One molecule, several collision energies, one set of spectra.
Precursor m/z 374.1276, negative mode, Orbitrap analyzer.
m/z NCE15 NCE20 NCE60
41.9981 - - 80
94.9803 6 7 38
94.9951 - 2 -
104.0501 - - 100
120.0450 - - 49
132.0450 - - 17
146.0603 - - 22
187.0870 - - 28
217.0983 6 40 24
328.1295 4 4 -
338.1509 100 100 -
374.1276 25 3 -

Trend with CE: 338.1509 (C19H20N3O3-) dominant early, 104.0501 (C7H6N-) dominant late.
The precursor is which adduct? [M+Cl]-
Identify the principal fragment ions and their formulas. 338.1509 C19H20N3O3-, 217.0983 C12H13N2O2-, 187.0870 C11H11N2O-, 132.0450 C8H6NO-, 120.0450 C7H6NO-, 104.0501 C7H6N-, 41.9981 CNO-
Suggest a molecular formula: C19H21N3O3
Top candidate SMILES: O=C(NC(Cc1cccnc1)C(=O)NC1CCOC1)c1ccccc1
